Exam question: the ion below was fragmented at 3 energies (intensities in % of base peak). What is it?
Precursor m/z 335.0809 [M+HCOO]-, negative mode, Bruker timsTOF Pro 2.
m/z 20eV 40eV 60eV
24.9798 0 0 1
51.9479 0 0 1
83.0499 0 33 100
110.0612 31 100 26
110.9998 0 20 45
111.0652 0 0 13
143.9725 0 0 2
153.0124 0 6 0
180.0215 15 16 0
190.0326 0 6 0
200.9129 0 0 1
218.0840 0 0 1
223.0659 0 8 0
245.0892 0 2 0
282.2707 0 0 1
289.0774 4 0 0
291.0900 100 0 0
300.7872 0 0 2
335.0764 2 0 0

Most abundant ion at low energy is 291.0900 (C13H15N4O2S-); at high energy it is 83.0499 (C5H7O-).
Formula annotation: C13H14N4O2S. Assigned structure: O=C(O)C1CCCN(c2nnc(-c3ccccn3)s2)C1.
